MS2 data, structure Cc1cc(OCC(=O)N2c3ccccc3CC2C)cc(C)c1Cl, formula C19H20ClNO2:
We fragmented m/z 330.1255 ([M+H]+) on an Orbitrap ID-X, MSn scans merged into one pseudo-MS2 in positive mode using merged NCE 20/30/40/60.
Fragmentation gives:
productMz:91.054; I:44 / productMz:118.065; I:100 / productMz:130.065; I:35 / productMz:131.073; I:20
productMz:133.088; I:51 / productMz:146.096; I:58 / productMz:175.099; I:40 / productMz:330.125; I:75
